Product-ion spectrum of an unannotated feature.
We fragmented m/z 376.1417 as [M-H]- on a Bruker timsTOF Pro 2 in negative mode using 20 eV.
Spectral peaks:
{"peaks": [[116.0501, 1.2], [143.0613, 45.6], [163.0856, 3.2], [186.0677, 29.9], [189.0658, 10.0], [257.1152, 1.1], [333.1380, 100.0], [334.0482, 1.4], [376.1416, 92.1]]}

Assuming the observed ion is [M-H]-, M is 376.1417 + 1.0073 = 377.1490 Da.
Neutral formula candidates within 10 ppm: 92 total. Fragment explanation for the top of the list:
C20H19N5O3 +0.5 ppm, 99%
C17H20FN5O4 -2.5 ppm, 99%
C15H20ClN9O +2.8 ppm, 99%
C14H20N9O2P +3.2 ppm, 99%
Parsimony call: C20H19N5O3 (+0.5 ppm, RDBE 14) beats C17H20FN5O4, which covers the fragments equally but needs more heteroatom kinds.
Product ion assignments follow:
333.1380 C19H17N4O2-, loss of isocyanic acid (CHNO)
189.0658 C10H9N2O2-, loss of C10H9N3O
186.0677 C10H8N3O-, loss of C10H10N2O2
143.0613 C9H7N2-, loss of C11H11N3O3
Rough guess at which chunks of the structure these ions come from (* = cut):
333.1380 *c1cc(C(=O)Nc2cc(C(=O)NC)ccc2C)nn1-c1ccccc1
189.0658 *C(=O)Nc1cc(C(=O)NC)ccc1C
186.0677 *c1cc(C(N)=O)n(-c2ccccc2)n1
143.0613 *c1cc(*)n(-c2ccccc2)n1
Best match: N3-[2-methyl-5-(methylcarbamoyl)phenyl]-1-phenyl-1H-pyrazole-3,5-dicarboxamide (C20H19N5O3), SMILES CNC(=O)c1ccc(C)c(NC(=O)c2cc(C(N)=O)n(-c3ccccc3)n2)c1
